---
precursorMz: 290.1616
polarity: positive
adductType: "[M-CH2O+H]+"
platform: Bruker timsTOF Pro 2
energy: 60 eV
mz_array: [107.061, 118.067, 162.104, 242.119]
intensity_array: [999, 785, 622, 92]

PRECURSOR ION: C14H20N5O2+
FRAGMENTS: 242.119 C13H14N4O+; 162.104 C9H12N3+; 107.061 C6H7N2+
FORMULA: C15H21N5O3
RDBE: 8
GROUPS: methoxy; pyrrolidine; pyrimidine
SMILES: COCc1nc(C)cc(N2CC(OC)CC2c2nc(C)no2)n1
